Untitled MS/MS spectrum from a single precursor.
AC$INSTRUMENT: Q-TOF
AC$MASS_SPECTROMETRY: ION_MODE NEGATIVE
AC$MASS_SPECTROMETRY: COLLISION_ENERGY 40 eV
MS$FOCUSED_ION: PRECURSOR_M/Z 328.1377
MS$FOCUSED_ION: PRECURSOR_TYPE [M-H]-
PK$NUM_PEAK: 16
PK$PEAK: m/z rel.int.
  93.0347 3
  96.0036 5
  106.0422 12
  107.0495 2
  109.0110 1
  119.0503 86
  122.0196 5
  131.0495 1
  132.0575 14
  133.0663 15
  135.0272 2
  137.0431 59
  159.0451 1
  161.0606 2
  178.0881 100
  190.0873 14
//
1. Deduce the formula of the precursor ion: C19H22NO2S-
2. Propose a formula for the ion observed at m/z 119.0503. C8H7O-
3. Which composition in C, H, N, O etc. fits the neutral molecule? C19H23NO2S
4. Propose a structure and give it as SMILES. c1(C)ccc(C2CCCN2C(=O)CCCc2ccc(O)cc2)s1
